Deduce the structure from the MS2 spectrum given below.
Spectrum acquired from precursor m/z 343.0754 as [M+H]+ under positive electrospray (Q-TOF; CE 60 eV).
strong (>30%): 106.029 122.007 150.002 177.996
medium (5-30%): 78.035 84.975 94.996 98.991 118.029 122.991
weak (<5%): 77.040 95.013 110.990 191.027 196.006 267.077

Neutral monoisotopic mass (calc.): 342.0674
Calculated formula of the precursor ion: C17H15N2O4S+
Which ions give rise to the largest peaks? 177.996 C8H4NO2S+, 150.002 C7H4NOS+, 122.007 C6H4NS+, 118.029 C7H4NO+
Looking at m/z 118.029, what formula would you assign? C7H4NO+
Neutral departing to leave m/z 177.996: C9H11NO2
MolecularFormula: C17H14N2O4S
RDBE: 12
Identify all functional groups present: ester; amide; methoxy; benzene ring; furan; thiazole
Structure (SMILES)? COC(=O)c1ccccc1N(C)C(=O)c1csc(-c2ccoc2)n1
Name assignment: methyl 2-[N-methyl-2-(furan-3-yl)-1,3-thiazole-4-amido]benzoate
